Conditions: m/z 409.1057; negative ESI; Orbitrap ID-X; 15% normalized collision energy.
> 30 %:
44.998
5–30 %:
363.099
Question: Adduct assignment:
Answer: [M+HCOO]-
Question: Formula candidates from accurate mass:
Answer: C15H19F3N2O3S (+1.8 ppm), C11H21N6O4PS (-2.1 ppm), C14H21ClF4O4 (+2.9 ppm), C12H18ClFN6O4 (+3.5 ppm), C20H17ClN4O (-4.4 ppm); 62 CHNOPSFCl formulas within 5 ppm
Question: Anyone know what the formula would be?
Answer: C15H19F3N2O3S
Question: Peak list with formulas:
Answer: 363.099 C15H18F3N2O3S-
Question: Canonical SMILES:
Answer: O=C(CCC(F)(F)F)N1CCN(S(=O)(=O)Cc2ccccc2)CC1
